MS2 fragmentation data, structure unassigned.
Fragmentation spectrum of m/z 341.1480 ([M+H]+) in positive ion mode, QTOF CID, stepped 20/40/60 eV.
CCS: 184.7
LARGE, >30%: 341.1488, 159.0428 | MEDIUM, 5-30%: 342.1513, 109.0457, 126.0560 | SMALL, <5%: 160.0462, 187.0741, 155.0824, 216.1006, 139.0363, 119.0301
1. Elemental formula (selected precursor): C17H20F3N2O2+
2. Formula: C17H19F3N2O2
3. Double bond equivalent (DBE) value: 8
4. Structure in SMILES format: FC(F)(F)c1ccc(C(C)CN2CC(c3cc(CO)on3)C2)cc1
